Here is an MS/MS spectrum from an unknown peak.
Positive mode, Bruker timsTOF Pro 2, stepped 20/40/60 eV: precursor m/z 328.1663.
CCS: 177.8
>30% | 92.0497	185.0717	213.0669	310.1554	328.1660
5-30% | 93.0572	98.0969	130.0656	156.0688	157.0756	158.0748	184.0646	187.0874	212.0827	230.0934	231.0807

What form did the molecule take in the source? [M+H]+
Ion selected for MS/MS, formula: C18H22N3O3+
Neutral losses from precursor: H2O (water) to 310.1554
Which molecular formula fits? C18H21N3O3
Functional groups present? amide; alcohol; pyridine
Output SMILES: O=C(NC1CCCCC1O)c1ncccc1OCc1ccncc1
